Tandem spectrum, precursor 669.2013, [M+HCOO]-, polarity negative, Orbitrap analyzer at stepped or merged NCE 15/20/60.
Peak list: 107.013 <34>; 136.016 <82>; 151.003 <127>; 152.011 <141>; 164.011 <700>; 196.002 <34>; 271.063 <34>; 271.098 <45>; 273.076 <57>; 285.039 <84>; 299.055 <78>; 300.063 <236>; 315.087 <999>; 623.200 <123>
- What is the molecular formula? C29H36O15
- Detected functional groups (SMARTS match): ketone, phenol, alcohol, methoxy, glycoside, benzene ring
- Identify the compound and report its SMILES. COc1ccc(C2CC(=O)c3c(O)cc(OC4OC(COC5OC(C)C(O)C(O)C5O)C(O)C(O)C4O)cc3O2)cc1OC
- Common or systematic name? Methyl hesperidin
